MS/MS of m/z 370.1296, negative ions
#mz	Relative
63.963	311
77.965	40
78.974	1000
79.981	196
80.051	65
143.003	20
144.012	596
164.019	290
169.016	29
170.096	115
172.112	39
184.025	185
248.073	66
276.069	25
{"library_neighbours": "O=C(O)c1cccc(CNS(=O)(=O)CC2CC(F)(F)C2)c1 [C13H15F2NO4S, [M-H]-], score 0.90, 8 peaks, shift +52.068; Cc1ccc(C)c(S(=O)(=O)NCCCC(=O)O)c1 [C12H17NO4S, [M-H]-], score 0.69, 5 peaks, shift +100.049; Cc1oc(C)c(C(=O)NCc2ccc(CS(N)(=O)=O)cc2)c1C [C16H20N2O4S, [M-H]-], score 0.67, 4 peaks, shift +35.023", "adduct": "[M-H]-", "formula": "C18H23F2NO3S", "smiles": "O=S(=O)(CC1CC(F)(F)C1)NC1c2ccccc2CC12CCOCC2", "instrument": "Bruker timsTOF Pro 2", "collision_energy": "60 eV", "ccs": "183.5"}
